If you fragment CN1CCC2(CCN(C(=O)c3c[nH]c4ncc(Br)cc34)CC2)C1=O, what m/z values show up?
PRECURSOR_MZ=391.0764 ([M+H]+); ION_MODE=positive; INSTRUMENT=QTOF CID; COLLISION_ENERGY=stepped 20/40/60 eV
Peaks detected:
strong [over 30%] | 169.1344 [C9H17N2O+]	222.9508 [C8H4BrN2O+]	391.0770 [C17H20BrN4O2+]
medium [5 to 30%] | 96.0815 [C6H10N+]	139.0875 [C7H11N2O+]	167.1184 [C9H15N2O+]	195.1136 [C10H15N2O2+]
weak [up to 5%] | 144.0333 [C8H4N2O+]
Collision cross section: 184.5
